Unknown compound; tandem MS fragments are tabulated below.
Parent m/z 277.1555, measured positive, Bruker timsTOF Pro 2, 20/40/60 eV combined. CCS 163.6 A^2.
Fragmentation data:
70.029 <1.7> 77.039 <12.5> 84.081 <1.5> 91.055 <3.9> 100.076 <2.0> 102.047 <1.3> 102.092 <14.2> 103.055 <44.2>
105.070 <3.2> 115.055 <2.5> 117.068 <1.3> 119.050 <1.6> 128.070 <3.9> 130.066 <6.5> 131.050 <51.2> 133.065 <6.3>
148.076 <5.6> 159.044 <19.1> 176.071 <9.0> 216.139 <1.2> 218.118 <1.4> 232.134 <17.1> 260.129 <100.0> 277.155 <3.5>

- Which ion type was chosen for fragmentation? [M+H]+
- Best-fit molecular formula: C15H20N2O3
- Annotated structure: CC1CN(C(=O)CCc2ccccc2C(N)=O)CCO1
